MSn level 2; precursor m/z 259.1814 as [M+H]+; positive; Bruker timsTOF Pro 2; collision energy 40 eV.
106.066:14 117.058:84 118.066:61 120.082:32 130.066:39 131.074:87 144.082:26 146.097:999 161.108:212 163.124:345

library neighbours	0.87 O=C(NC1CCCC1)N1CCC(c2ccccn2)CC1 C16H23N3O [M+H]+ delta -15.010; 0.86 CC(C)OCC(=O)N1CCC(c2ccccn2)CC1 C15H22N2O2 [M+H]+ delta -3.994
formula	C16H22N2O
precursor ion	C16H23N2O+
fragments	163.124 C10H15N2+; 161.108 C10H13N2+; 146.097 C10H12N+; 131.074 C9H9N+; 130.066 C9H8N+; 120.082 C8H10N+; 118.066 C8H8N+; 117.058 C8H7N+
smiles	O=C(CC1CCC1)N1CCC(c2ccccn2)CC1
